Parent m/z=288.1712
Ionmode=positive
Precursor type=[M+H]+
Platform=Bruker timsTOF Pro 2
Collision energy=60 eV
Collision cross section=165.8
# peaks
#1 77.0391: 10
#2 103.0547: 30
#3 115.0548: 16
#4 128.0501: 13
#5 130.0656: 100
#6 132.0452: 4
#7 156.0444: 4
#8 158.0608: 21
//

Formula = C16H21N3O2
Smiles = CC(C)(C)N(CC(N)=O)Cc1cc2ccccc2[nH]c1=O
Name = 2-{tert-butyl[(2-oxo-1,2-dihydroquinolin-3-yl)methyl]amino}acetamide
